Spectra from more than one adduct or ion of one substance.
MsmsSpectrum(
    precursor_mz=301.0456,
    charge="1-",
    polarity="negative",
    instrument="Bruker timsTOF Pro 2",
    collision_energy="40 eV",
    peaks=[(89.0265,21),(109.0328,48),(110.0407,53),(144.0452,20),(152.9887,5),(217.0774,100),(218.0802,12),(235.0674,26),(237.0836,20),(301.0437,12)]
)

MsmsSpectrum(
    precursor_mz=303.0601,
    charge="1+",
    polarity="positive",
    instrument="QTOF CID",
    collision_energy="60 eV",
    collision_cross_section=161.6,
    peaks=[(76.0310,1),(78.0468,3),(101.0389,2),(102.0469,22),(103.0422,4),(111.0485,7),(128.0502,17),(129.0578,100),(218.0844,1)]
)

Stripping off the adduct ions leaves 302.0529 from 301.0456 as [M-H]-, 302.0528 from 303.0601 as [M+H]+.
FORMULA: C15H11FN2O2S
FRAGMENTS: from the [M+H]+ precursor, 129.0578 C9H7N+
SMILES: O=S(=O)(Nc1ccccc1F)c1cccc2ncccc12
